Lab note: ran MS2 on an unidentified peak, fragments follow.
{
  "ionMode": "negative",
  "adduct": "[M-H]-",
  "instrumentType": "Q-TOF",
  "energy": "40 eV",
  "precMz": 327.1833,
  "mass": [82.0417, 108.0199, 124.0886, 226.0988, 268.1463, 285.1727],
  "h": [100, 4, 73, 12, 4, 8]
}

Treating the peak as [M-H]- leaves a neutral of 327.1833 + 1.0073 = 328.1906 Da.
formula_candidates=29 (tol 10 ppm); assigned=C18H24N4O2; error=+2.0 ppm; rdbe=9
Fragment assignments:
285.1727 C16H21N4O-, loss of ketene (C2H2O)
268.1463 C16H18N3O-, loss of C2H5NO
226.0988 C13H12N3O-, loss of C5H11NO
124.0886 C6H10N3-, loss of C12H13NO2
108.0199 C4H2N3O-, loss of C14H21NO
82.0417 C3H4N3-, loss of C15H19NO2
The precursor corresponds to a C18H24N4O2 species with structure O=C(C)NC(CC(=O)Nc1ccnn1C(C)C)c1ccc(C)cc1.
